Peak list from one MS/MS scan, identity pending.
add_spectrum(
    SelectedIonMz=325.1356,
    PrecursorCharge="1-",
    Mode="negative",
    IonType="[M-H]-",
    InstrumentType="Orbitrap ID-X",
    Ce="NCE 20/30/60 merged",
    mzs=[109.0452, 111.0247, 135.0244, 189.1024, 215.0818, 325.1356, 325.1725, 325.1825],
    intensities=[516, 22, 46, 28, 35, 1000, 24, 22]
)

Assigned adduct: [M-H]-. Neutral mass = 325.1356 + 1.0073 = 326.1429 Da.
Mass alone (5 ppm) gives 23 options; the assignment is C19H19FN2O2, error -0.6 ppm, RDBE 11.
Subformula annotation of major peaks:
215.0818 C12H11N2O2-, loss of C7H7F
109.0452 C7H6F-, loss of C12H12N2O2
With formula C19H19FN2O2, the structure that explains the spectrum is c1(N2CCCC2=O)cc(NC(=O)Cc2ccc(F)cc2)ccc1C.
